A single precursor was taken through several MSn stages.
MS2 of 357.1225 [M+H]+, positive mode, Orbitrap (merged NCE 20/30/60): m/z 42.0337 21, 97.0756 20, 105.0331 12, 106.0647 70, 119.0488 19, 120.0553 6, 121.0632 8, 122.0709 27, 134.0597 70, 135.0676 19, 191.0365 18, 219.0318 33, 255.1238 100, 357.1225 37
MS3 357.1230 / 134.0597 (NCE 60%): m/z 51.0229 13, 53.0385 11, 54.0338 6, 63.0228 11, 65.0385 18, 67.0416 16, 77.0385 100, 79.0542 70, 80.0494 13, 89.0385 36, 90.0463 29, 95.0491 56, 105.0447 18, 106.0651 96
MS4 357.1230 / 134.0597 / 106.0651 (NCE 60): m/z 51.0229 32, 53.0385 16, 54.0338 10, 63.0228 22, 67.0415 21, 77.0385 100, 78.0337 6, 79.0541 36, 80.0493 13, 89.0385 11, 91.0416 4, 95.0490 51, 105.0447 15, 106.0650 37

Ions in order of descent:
C17H18ClN6O+, minus C9H10ClN5 gives C8H8NO+, minus CO gives C7H8N+
Q: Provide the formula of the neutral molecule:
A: C17H17ClN6O
Q: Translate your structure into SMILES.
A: C(=NNC(=O)c1ccc(Cn2cc(Cl)cn2)cc1)c1cn(C)nc1C
